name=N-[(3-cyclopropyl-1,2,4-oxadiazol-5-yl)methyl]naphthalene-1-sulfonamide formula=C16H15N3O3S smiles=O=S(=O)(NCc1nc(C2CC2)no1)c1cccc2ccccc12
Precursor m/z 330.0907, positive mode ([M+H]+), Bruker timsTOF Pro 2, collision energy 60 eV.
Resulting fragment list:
high (> 30 %) | 127.055
mid (5–30 %) | 77.039 126.047
low (≤ 5 %) | 101.039 115.054
Collision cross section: 175.3
